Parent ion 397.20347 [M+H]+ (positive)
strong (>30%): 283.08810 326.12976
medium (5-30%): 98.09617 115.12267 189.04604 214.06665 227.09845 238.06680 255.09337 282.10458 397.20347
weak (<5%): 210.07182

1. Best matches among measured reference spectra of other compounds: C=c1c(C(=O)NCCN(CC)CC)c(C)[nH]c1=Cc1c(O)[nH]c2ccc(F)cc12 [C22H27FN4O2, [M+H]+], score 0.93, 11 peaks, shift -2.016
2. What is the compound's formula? C22H25FN4O2
3. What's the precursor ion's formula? C22H26FN4O2+
4. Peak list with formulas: 326.12976 C18H17FN3O2+, 283.08810 C16H12FN2O2+, 282.10458 C16H13FN3O+, 255.09337 C15H12FN2O+, 238.06680 C15H9FNO+, 227.09845 C14H12FN2+, 115.12267 C6H15N2+, 98.09617 C6H12N+
5. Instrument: Orbitrap ID-X
6. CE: NCE 20/30/60 merged
